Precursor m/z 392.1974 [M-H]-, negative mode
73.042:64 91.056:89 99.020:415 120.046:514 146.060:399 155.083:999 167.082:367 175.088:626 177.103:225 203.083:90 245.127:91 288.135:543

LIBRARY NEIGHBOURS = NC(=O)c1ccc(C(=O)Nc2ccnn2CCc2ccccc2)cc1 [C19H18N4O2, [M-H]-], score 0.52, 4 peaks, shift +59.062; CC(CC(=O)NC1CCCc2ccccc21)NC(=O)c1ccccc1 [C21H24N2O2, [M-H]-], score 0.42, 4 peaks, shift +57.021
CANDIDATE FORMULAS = C23H27N3O3 (-1.4 ppm), C18H30F3N3OS (-3.8 ppm), C12H30ClF2N7O3 (-5.1 ppm); 62 CHNOPSFCl formulas within 10 ppm
FORMULA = C23H27N3O3
PRECURSOR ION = C23H26N3O3-
FRAGMENTS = 288.135 C15H18N3O3-; 175.088 C10H11N2O-; 155.083 C7H11N2O2-
SMILES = C1(C)(C(=O)NCC(=O)NCCc2ccccc2)CCCN1C(=O)c1ccccc1
INSTRUMENT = Bruker timsTOF Pro 2
COLLISION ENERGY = 40 eV
CCS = 197.2
